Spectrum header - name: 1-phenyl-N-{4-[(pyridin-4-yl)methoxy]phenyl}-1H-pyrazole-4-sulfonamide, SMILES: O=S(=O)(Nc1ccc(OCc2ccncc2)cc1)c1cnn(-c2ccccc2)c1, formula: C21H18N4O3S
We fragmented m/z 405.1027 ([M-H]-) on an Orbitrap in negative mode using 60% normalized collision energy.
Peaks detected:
# Abundant [>30%]
143.061 [C9H7N2-]
# Less abundant [5-30%]
116.050 207.023 [C9H7N2O2S-]
# Low abundance [<5%]
92.050 [C6H6N-] 187.051
